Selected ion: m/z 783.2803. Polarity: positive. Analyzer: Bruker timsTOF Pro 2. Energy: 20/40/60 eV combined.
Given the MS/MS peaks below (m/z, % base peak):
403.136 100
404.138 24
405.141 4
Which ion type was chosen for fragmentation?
[2M+Na]+
Which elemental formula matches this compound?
C18H19F3N4O2
